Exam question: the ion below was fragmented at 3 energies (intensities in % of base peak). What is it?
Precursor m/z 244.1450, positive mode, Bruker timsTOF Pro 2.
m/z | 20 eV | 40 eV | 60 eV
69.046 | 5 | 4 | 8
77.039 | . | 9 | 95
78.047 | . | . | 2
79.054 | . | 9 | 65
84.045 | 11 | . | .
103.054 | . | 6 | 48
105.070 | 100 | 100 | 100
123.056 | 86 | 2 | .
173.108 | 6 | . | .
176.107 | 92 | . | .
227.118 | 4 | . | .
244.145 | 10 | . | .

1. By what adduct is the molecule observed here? [M+H]+
2. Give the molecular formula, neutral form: C14H17N3O
3. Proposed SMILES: c1ccc(C)cc1CNC(=O)CCn1cccn1
4. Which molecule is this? N-[(3-methylphenyl)methyl]-3-(1H-pyrazol-1-yl)propanamide
